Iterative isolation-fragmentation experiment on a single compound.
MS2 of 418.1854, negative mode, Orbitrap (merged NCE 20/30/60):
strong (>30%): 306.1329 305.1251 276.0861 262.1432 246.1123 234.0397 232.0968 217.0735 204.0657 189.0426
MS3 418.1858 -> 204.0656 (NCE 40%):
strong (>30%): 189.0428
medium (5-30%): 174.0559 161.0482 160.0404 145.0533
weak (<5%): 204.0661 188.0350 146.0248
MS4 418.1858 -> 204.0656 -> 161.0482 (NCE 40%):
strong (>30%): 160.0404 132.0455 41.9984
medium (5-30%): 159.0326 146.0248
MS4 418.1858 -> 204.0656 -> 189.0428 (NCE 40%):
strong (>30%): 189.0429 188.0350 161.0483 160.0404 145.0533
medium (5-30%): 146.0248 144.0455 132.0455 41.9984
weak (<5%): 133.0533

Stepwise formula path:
C22H28NO7- -(C11H18O4)-> C11H10NO3- -(C2H3O)-> C9H7NO2-
C22H28NO7- -(C11H18O4)-> C11H10NO3- -(CH3)-> C10H7NO3-
Adduct: [M-H]-
Formula: C22H29NO7
Smiles: CCC(C)C(C(=O)O)N1Cc2c(OCC=C(C)C)c(C)c(OC)c(C(=O)O)c2C1=O
